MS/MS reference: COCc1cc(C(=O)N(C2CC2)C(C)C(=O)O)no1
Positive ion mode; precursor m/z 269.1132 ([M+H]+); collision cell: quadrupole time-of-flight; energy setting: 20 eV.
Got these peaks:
# BIG PEAKS (> 30 %)
84.0818 [C5H10N+], 140.0350 [C6H6NO3+], 140.0711 [C7H10NO2+], 223.1083 [C11H15N2O3+]
# MID-SIZE PEAKS (5–30 %)
110.0607 [C6H8NO+], 156.0659 [C7H10NO3+], 154.0869, 183.0770 [C8H11N2O3+]
CCS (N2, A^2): 158.3
